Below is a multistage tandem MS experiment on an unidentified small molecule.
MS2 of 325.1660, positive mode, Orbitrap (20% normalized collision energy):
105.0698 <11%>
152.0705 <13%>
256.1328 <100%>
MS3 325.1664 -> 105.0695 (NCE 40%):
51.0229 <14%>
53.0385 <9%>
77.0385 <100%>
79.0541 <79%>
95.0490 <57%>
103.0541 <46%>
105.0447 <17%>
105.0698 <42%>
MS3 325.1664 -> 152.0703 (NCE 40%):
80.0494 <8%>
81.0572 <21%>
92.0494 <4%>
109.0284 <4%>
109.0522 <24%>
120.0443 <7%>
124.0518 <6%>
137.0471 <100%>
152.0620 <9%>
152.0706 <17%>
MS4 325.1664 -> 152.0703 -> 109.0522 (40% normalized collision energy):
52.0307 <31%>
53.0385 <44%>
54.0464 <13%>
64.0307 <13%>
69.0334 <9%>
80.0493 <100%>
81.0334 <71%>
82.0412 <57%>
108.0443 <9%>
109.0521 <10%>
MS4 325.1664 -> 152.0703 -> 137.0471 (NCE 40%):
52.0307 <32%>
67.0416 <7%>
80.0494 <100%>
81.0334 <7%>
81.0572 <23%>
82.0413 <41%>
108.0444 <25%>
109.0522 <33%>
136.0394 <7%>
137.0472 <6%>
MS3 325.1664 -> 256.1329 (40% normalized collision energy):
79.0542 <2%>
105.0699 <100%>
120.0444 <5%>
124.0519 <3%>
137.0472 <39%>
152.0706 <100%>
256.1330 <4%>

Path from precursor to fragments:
C18H21N4O2+ -(C10H12N4O2)-> C8H9+
C18H21N4O2+ -(C10H11N3)-> C8H10NO2+ -(C2H3O)-> C6H7NO+
C18H21N4O2+ -(C10H11N3)-> C8H10NO2+ -(CH3)-> C7H7NO2+
C18H21N4O2+ -(C2H3N3)-> C16H18NO2+
1. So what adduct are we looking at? [M+H]+
2. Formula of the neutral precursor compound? C18H20N4O2
3. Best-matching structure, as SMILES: COc1cc(CNn2cnnc2)ccc1OCCc1ccccc1
4. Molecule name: N-[3-methoxy-4-(2-phenylethoxy)benzyl]-4H-1,2,4-triazol-4-amine
